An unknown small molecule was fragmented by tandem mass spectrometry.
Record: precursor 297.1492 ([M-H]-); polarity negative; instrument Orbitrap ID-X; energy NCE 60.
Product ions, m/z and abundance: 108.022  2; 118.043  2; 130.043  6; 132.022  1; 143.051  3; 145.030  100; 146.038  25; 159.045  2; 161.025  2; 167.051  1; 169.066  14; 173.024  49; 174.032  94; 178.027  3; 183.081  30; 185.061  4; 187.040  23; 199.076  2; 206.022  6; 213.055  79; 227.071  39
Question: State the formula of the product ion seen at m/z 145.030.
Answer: C9H5O2-
Question: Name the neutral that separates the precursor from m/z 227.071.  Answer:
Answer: C5H10
Question: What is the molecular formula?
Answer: C19H22O3
Question: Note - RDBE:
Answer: 9
Question: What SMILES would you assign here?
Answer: c12ccc(O)c(CC=C(C)CCC=C(C)C)c1oc(=O)cc2
Question: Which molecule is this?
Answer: 8-geranylumbelliferone
